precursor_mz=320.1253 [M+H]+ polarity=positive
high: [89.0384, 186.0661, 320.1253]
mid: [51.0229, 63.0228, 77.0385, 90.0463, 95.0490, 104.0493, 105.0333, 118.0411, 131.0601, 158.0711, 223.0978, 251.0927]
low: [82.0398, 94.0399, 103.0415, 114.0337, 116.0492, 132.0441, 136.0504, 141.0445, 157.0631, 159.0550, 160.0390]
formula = C16H13N7O
fragments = 186.0661 C10H8N3O+; 104.0493 C7H6N+; 89.0384 C7H5+
diagnostic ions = 105.0333 = benzoyl; 77.0385 = phenyl
groups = amide; benzene ring; pyrazole; pyrimidine
smiles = O=C(Nc1ccnc2ccnn12)c1ccc(Cn2cncn2)cc1
instrument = Orbitrap ID-X, MSn scans merged into one pseudo-MS2
collision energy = merged NCE 15/20/30/40/60
